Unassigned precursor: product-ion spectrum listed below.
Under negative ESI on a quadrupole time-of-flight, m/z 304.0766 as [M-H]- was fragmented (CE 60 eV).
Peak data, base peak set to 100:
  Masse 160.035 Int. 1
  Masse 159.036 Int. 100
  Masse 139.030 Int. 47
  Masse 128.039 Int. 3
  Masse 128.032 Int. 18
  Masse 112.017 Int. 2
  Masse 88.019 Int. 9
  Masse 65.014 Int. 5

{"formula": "C12H9F2N7O", "smiles": "C(=O)(NCc1nnn[nH]1)c1ccn(-c2ccc(F)cc2F)n1"}
